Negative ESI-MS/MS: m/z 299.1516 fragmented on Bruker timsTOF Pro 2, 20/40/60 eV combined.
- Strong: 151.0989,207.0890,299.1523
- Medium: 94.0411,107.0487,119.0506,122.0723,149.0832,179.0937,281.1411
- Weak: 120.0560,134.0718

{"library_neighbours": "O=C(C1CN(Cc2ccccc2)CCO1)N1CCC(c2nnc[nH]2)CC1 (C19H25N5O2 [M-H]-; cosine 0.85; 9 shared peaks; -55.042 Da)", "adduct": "[M-H]-", "formula": "C16H20N4O2", "fragments": "207.0890 C9H11N4O2-, 151.0989 C7H11N4-, 149.0832 C7H9N4-", "smiles": "O=C(C(O)Cc1ccccc1)N1CCC(c2nnc[nH]2)CC1"}
